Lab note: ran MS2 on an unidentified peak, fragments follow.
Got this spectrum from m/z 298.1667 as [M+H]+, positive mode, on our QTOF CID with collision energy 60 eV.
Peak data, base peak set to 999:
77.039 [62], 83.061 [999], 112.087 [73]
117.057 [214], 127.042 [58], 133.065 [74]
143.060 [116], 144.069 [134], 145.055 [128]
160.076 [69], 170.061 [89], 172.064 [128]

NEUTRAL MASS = 297.1590
PRECURSOR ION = C16H20N5O+
FRAGMENTS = 144.069 C9H8N2+; 143.060 C9H7N2+; 83.061 C4H7N2+
FORMULA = C16H19N5O
SMILES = COc1ccc(-c2n[nH]cc2CNCc2cncn2C)cc1
